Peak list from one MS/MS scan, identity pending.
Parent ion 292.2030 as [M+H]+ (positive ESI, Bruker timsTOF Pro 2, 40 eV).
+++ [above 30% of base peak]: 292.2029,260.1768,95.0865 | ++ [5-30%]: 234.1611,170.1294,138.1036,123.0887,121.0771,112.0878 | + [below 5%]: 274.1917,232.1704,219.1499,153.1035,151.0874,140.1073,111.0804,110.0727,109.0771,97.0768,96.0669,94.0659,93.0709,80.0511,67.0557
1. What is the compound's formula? C16H25N3O2
2. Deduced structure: COCCn1nc(C)c(NC(=O)C2CC3CCC2C3)c1C
